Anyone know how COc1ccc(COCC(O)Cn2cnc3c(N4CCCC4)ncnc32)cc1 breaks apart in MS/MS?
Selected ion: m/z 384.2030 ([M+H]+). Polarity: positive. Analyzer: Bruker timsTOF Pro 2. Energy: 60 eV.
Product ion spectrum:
77.039/11 78.046/6 91.055/10 121.065/100 136.062/5 148.062/34 188.093/8 190.109/56
CCS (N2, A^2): 178.6
